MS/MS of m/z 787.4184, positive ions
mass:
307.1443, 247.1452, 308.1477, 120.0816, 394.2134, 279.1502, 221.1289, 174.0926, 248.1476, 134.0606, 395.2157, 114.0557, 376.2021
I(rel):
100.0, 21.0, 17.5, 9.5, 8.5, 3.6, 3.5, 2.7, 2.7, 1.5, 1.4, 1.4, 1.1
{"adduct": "[2M+H]+", "formula": "C23H27N3O3", "precursor_ion": "C46H55N6O6+", "fragments": "394.2134 C23H28N3O3+; 307.1443 C19H19N2O2+; 279.1502 C18H19N2O+; 247.1452 C14H19N2O2+; 120.0816 C8H10N+", "smiles": "Cc1ccc(N2CCC(Nc3cccc(C(=O)N4CCOCC4)c3C)C2=O)cc1", "instrument": "Bruker timsTOF Pro 2", "collision_energy": "60 eV", "ccs": "285.7"}
